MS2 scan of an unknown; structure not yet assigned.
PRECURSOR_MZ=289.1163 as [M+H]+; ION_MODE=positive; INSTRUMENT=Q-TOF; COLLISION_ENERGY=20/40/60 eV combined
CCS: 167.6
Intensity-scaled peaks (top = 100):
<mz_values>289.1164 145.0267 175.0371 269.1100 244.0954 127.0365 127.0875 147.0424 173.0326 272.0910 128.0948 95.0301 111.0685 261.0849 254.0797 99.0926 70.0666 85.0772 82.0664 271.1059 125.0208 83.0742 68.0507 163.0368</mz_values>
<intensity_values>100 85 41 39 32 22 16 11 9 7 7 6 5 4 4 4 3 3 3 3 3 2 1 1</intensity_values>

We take [M+H]+, so the intact neutral weighs 289.1163 - 1.0073 = 288.1090 Da.
We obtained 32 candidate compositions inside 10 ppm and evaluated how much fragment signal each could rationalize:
C8H21FN4O2S2 +0.1 ppm, 87%
C13H15F3N2O2 +1.6 ppm, 98%
C11H12N8O2 +2.4 ppm, 83%
The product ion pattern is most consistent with C13H15F3N2O2 (mass error +1.6 ppm, RDBE 6).
My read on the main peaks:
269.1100 C13H15F2N2O2+, loss of hydrogen fluoride (FH)
244.0954 C12H13F3NO+, loss of formamide (or NH3 + CO) (CH3NO)
175.0371 C8H6F3O+, loss of C5H10N2O
145.0267 C7H4F3+, loss of C6H12N2O2
127.0875 C6H11N2O+, loss of C7H5F3O
Putative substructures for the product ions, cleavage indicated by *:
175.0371 *COc1ccc(C(F)(F)F)cc1
145.0267 *c1ccc(C(F)(F)F)cc1
127.0875 *CC(=O)N1CCC(N)C1
These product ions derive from NC1CCN(C(=O)COc2ccc(C(F)(F)F)cc2)C1, molecular formula C13H15F3N2O2.
